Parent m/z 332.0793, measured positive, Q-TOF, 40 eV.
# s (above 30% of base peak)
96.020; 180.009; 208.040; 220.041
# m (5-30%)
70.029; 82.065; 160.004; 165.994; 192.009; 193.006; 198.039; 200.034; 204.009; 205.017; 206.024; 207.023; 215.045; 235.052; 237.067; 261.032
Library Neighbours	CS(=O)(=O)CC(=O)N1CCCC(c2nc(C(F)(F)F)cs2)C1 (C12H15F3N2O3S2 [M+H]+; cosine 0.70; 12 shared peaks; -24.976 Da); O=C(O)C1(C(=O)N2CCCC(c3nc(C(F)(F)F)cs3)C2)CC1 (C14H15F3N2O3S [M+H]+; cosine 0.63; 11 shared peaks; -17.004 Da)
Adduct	[M+H]+
Candidate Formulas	C10H15F2NO9 (+1.6 ppm), C12H12F3N5OS (+1.7 ppm), C8H16Cl2FN7O2 (-1.9 ppm), C11H14ClF4N3O2 (+2.9 ppm), C15H19Cl2NO3 (-6.6 ppm); 73 CHNOPSFCl formulas within 10 ppm
Formula	C12H12F3N5OS
Fragments	220.041 C9H9F3NS+; 180.009 C6H5F3NS+; 96.020 C3H2N3O+
Groups	amide; piperidine; thiazole; trifluoromethyl
Smiles	O=C(c1c[nH]nn1)N1CCCC(c2nc(C(F)(F)F)cs2)C1
